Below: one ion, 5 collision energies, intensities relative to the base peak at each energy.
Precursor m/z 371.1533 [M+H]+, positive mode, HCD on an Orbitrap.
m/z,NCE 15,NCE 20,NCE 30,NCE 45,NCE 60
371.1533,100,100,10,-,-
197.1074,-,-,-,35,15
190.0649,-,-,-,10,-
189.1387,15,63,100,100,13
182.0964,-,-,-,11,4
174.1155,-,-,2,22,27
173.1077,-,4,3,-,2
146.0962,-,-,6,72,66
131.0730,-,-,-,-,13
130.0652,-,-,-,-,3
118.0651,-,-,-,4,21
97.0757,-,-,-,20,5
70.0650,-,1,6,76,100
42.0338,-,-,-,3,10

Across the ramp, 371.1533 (C19H23N4O2S+) is the base peak at the low end and 70.0650 (C4H8N+) at the high end.
Question: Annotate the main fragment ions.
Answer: 197.1074 C13H13N2+, 189.1387 C12H17N2+, 174.1155 C11H14N2+, 146.0962 C10H12N+, 131.0730 C9H9N+, 118.0651 C8H8N+, 97.0757 C5H9N2+, 70.0650 C4H8N+
Question: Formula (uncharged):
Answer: C19H22N4O2S
Question: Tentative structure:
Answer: c1ccc(N2CCN(CC3=NS(=O)(=O)c4ccccc4N3)CC2)c(C)c1
